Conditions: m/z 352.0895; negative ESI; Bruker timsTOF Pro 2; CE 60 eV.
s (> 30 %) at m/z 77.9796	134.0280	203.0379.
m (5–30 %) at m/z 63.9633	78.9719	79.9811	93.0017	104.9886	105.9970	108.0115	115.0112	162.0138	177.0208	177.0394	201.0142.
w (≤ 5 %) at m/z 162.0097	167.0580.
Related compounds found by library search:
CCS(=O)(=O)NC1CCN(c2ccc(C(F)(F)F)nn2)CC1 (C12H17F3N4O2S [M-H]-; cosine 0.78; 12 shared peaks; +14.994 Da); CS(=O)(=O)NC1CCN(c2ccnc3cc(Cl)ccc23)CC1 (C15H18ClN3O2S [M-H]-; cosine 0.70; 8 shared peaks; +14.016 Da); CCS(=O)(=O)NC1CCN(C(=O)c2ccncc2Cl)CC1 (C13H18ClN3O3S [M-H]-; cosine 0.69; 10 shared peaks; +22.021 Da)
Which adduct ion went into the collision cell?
[M-H]-
Which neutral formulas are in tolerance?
C8H22Cl2FN7OS (0.0 ppm), C16H20ClN3O2S (+0.9 ppm), C14H22ClFNO4P (+2.5 ppm), C17H18F2NO3P (-7.0 ppm); 99 CHNOPSFCl formulas within 10 ppm
Composition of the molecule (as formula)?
C16H20ClN3O2S
Output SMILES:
CCS(=O)(=O)NC1CCN(c2ccnc3cc(Cl)ccc23)CC1
